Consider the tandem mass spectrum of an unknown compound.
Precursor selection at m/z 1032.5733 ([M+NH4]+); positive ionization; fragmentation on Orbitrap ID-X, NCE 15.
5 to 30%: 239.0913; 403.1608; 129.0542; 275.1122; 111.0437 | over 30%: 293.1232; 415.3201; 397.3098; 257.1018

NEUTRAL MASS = 1014.5399
FRAGMENTS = 415.3201 C27H43O3+; 397.3098 C27H41O2+; 293.1232 C12H21O8+; 257.1018 C12H17O6+; 129.0542 C6H9O3+
FORMULA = C51H82O20
NP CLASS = Terpenoids; Steroids
GROUPS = alcohol, glycoside, steroid-type tetracycle
NAME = Formosanin C
SMILES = CC1CCC2(OC1)OC1CC3C4CC=C5CC(OC6OC(CO)C(OC7OC(C)C(OC8OC(C)C(O)C(O)C8O)C(O)C7O)C(O)C6OC6OC(C)C(O)C(O)C6O)CCC5(C)C4CCC3(C)C1C2C
